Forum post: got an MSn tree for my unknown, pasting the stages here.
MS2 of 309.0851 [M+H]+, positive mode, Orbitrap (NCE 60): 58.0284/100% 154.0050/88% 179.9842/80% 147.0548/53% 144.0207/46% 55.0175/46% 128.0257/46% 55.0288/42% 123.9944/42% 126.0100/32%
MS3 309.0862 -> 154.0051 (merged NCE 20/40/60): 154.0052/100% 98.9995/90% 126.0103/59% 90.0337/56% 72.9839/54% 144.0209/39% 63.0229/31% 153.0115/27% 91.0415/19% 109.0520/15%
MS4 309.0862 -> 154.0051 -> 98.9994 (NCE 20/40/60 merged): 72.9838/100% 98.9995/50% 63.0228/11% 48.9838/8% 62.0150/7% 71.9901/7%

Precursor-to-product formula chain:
C12H14ClN6O2+ -(C5H9N5O)-> C7H5ClNO+ -(C2HNO)-> C5H4Cl+
Question: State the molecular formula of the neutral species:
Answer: C12H13ClN6O2
Question: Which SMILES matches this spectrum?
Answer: n1(CCC(=O)Nc2ccc(Cl)c(C(=O)NC)c2)cnnn1
